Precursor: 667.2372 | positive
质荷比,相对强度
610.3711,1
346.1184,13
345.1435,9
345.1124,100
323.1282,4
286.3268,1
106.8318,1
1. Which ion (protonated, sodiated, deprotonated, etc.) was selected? [2M+Na]+
2. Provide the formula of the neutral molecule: C15H16F2N4O2
3. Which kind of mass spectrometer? Bruker timsTOF Pro 2
4. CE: 40 eV
5. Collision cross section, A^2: 244.9
